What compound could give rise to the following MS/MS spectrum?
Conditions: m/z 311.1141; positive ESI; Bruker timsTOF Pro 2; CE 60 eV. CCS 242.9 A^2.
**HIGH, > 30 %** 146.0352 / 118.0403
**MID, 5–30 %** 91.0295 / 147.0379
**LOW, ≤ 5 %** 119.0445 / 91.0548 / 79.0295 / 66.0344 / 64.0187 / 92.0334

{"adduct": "[M+H]+", "formula": "C16H14N4O3", "smiles": "O=C(NCCc1ccc2c(c1)OCO2)c1cnn2cccnc12"}
